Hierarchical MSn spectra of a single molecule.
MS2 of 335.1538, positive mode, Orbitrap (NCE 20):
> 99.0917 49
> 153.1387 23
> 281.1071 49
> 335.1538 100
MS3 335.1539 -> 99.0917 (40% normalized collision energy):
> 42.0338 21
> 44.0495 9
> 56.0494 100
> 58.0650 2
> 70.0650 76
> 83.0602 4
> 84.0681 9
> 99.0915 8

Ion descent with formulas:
C16H23N4O2S+ -(C11H12N2O2S)-> C5H11N2+
adduct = [M+H]+
formula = C16H22N4O2S
smiles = O=S1(=O)N=C(CN2CCN(CC3CC3)CC2)Nc2ccccc21
